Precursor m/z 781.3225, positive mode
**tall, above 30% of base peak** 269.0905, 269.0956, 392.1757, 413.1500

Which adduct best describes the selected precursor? [2M+H]+. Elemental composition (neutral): C23H22N2O4. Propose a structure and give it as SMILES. Cc1ccc(OCc2ccc(C(=O)N3CCC(=O)Nc4ccccc43)o2)c(C)c1. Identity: 5-{5-[(2,4-dimethylphenoxy)methyl]furan-2-carbonyl}-2,3,4,5-tetrahydro-1H-1,5-benzodiazepin-2-one. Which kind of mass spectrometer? Bruker timsTOF Pro 2. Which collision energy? 20 eV. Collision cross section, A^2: 253.1.
